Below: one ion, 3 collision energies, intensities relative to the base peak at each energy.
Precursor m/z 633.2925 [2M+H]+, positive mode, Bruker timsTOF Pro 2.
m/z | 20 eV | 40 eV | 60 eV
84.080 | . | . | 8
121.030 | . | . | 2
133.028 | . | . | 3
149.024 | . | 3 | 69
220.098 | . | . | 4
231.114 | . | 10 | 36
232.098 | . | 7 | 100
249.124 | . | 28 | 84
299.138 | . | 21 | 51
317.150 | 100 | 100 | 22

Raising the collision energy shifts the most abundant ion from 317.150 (C17H21N2O4+) to 232.098 (C13H14NO3+).
- Which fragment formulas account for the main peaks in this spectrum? 317.150 C17H21N2O4+; 299.138 C17H19N2O3+; 249.124 C13H17N2O3+; 232.098 C13H14NO3+; 231.114 C13H15N2O2+; 149.024 C8H5O3+
- Neutral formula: C17H20N2O4
- Deduced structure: O=C(O)c1cccc(C(=O)N2CCC(NC(=O)C3CC3)CC2)c1
- What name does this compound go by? 3-(4-cyclopropaneamidopiperidine-1-carbonyl)benzoic acid
